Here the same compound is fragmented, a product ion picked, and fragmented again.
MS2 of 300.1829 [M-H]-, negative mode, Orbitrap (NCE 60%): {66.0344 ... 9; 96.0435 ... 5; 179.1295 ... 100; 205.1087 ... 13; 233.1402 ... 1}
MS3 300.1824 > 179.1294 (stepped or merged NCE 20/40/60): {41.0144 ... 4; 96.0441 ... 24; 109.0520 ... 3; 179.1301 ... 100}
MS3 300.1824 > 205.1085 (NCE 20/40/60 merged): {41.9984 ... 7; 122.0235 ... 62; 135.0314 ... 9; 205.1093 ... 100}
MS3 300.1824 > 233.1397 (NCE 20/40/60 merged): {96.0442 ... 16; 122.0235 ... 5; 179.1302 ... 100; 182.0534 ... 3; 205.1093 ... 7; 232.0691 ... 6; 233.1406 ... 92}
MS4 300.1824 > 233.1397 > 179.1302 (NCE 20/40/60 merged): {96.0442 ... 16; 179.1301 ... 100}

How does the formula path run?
C16H22N5O- -(C7H7NO)-> C9H15N4-
C16H22N5O- -(C6H9N)-> C10H13N4O-
C16H22N5O- -(C4H5N)-> C12H17N4O- -(C3H2O)-> C9H15N4-
Formula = C16H23N5O
Smiles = CC(C(=O)Nc1n[nH]c(CCC2CCCC2)n1)n1cccc1
